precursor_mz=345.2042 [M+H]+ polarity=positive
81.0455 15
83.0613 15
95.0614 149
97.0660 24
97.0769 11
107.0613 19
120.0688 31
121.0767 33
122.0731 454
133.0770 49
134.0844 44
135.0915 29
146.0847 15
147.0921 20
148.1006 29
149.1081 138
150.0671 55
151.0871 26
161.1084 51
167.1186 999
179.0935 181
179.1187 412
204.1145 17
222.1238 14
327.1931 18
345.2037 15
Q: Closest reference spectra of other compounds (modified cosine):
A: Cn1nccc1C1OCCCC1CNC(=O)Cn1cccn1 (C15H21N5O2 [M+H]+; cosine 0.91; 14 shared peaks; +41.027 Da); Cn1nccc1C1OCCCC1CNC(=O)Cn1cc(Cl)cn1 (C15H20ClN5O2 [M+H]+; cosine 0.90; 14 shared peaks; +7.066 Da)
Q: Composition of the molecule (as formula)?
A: C17H24N6O2
Q: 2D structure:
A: CNc1nc(C)cc(C(=O)NCC2CCCOC2c2nccn2C)n1
Q: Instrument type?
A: Bruker timsTOF Pro 2
Q: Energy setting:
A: 40 eV
Q: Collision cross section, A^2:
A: 186.7
